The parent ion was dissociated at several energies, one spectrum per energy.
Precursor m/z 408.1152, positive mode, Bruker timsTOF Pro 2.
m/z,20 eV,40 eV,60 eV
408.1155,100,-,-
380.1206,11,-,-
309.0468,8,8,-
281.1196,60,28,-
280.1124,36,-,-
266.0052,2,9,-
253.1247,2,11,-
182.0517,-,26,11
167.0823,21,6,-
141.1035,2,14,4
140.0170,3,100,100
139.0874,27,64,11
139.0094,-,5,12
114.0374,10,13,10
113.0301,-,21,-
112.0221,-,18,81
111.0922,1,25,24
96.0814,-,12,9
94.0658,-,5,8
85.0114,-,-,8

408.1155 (C19H23ClN3O3S+) rules the low-energy spectrum, and 140.0170 (C6H6NOS+) rules the high-energy one.
Precursor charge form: [M+H]+. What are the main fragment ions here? 380.1206 C18H23ClN3O2S+, 167.0823 C8H11N2O2+, 141.1035 C7H13N2O+, 140.0170 C6H6NOS+, 139.0874 C7H11N2O+, 114.0374 C5H8NS+, 113.0301 C5H7NS+, 112.0221 C5H6NS+. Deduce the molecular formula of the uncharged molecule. C19H22ClN3O3S. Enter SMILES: c1cc(OCc2nc(C)c(C(=O)N3CCNC(=O)C3C(C)C)s2)ccc1Cl.
